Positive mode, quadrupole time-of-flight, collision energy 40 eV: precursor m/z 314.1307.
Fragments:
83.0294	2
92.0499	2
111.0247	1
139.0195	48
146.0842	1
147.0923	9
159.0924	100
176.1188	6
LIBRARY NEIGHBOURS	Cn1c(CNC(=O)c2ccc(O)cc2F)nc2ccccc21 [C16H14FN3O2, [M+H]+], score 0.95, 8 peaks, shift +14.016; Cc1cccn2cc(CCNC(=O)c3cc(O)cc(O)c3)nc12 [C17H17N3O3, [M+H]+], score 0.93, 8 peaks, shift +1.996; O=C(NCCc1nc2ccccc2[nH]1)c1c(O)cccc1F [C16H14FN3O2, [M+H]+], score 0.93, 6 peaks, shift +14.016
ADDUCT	[M+H]+
NEUTRAL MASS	313.1227
FORMULA	C17H16FN3O2
RDBE	11
SMILES	Cc1cccn2cc(CCNC(=O)c3ccc(O)cc3F)nc12
